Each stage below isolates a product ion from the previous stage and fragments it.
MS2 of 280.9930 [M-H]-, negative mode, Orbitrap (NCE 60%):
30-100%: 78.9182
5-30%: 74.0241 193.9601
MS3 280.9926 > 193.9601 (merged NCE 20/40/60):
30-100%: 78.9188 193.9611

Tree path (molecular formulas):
C11H10BrN2O2- -(C3H5NO2)-> C8H5BrN-
Q: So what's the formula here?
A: C11H11BrN2O2
Q: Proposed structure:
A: NC(Cc1c[nH]c2cc(Br)ccc12)C(=O)O
